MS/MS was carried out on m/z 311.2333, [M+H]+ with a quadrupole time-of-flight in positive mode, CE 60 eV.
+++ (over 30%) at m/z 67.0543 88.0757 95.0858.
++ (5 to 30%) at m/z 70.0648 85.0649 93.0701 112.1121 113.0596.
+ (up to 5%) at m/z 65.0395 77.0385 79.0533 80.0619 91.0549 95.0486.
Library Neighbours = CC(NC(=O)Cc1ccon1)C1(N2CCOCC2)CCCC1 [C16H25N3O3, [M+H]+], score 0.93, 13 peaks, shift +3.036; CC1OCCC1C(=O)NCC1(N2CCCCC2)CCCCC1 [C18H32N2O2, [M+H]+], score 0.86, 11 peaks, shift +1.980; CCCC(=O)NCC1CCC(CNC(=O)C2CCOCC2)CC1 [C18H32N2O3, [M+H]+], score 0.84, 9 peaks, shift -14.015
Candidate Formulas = C17H30N2O3 (+1.2 ppm), C11H31N6O2P (+4.6 ppm), C17H33ClF2 (+6.9 ppm); 12 CHNOPSFCl formulas within 10 ppm
Formula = C17H30N2O3
Fragments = 95.0858 C7H11+, 88.0757 C4H10NO+, 67.0543 C5H7+
Smiles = O=C(NCC1(N2CCOCC2)CCCCC1)C1CCCOC1
